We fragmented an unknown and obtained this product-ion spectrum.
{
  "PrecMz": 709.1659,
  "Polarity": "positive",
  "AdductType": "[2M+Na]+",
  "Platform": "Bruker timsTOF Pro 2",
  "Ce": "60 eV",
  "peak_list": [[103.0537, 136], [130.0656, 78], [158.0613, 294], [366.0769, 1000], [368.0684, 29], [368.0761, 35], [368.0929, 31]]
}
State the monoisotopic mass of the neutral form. 343.0878
Calculated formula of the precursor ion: C36H34N2NaO8S2+
What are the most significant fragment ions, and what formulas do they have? 366.0769 C18H17NNaO4S+; 130.0656 C9H8N+; 103.0537 C8H7+
Assignment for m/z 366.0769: C18H17NNaO4S+
Best-fit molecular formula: C18H17NO4S
What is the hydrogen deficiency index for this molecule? 11
Which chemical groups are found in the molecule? sulfone; benzene ring
Candidate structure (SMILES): c1ccc(OCCS(=O)(=O)Cc2coc(-c3ccccc3)n2)cc1
Title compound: 4-[(2-phenoxyethanesulfonyl)methyl]-2-phenyl-1,3-oxazole
